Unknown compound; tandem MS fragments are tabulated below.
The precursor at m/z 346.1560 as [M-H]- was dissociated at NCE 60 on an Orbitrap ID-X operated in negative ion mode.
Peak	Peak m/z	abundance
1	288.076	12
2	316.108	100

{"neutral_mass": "347.1634", "fragments": "316.108 C19H14N3O2-", "formula": "C21H21N3O2", "rdbe": "13", "smiles": "CCOc1ccc(C(=O)Nc2cccc(-c3cnc4n3CCC4)c2)cc1"}
